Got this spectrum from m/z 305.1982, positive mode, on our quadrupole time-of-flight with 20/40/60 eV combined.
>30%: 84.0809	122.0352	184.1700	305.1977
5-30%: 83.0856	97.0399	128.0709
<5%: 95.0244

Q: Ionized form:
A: [M+H]+
Q: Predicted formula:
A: C16H24N4O2
Q: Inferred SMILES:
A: c1cncnc1NC(=O)N1CCC(OCC2CCCC2)CC1
